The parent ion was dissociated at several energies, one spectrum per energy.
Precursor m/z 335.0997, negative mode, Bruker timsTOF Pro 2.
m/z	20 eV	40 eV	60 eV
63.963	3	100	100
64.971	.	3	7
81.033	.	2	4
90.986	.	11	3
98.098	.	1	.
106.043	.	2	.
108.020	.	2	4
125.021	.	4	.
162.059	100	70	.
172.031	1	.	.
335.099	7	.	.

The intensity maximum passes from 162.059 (C6H12NO2S-) at low energy to 63.963 (O2S-) at high energy.
adduct: [M-H]-
formula: C12H18F2N4O3S
smiles: N1(C(=O)Nc2cnn(CC(F)F)c2)CCS(=O)(=O)CC(C)C1
